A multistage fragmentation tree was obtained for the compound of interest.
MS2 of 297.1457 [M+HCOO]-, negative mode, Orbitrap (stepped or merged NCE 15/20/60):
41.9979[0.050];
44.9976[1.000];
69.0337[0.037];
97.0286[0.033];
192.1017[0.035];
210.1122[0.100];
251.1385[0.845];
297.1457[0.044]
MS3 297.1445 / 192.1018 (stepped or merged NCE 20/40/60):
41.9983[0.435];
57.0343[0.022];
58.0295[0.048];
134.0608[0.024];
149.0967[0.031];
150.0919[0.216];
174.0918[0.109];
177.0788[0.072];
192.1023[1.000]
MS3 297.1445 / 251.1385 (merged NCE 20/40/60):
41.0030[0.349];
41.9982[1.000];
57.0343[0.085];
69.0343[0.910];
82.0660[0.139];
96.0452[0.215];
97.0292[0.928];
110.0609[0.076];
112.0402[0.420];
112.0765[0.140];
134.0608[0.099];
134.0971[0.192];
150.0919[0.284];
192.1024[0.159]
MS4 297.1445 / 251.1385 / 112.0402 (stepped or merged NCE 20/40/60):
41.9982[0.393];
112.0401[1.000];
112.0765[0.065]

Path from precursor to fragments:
C14H21N2O5-, minus C3H7NO3 gives C11H14NO2-
C14H21N2O5-, minus CH2O2 gives C13H19N2O3-, minus C8H13NO gives C5H6NO2-
Which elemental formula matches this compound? C13H20N2O3. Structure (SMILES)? Cc1noc(C)c1CC(=O)NC1(CO)CCCC1.
